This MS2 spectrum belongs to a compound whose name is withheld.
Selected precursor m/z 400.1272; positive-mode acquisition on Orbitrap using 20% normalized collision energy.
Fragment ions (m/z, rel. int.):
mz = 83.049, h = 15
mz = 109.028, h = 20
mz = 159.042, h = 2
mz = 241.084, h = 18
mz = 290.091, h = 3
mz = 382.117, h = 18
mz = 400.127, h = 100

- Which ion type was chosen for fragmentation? [M+H]+
- Ion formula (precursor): C21H17F3N3O2+
- Fragment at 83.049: C5H7O+
- Which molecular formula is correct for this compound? C21H16F3N3O2
- Structural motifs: amide; benzene ring; furan; pyrazole; trifluoromethyl
- Inferred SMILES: Cc1occc1C(=O)Nc1nn(Cc2ccc(C(F)(F)F)cc2)c2ccccc12
- What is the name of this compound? NP-G2-044
